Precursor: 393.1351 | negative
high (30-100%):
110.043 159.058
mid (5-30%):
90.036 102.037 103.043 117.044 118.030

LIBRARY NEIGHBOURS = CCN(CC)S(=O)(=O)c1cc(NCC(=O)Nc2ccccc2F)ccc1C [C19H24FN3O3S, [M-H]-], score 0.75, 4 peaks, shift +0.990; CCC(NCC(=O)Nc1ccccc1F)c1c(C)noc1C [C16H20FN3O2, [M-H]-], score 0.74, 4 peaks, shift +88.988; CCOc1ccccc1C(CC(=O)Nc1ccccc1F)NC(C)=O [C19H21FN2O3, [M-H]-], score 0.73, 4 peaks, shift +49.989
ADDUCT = [M-H]-
NEUTRAL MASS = 394.1441
FORMULA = C21H19FN4O3
SMILES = c1ccc(C(=O)NC2CCCN(c3ccccc3F)C2=O)cc1-c1nnc(C)o1
INSTRUMENT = Bruker timsTOF Pro 2
COLLISION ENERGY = 60 eV
CCS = 200.4
